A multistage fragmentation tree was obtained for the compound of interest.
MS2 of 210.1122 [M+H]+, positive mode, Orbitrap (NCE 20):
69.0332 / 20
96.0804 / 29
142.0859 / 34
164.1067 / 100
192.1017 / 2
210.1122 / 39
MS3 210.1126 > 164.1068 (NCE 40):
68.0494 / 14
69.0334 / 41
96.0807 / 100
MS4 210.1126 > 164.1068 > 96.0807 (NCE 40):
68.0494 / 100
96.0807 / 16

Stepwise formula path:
C11H16NO3+ -(CH2O2)-> C10H14NO+ -(C4H4O)-> C6H10N+
{"formula": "C11H15NO3", "smiles": "O=C(O)C1C2CCC(C2)N1C(=O)C1CC1"}
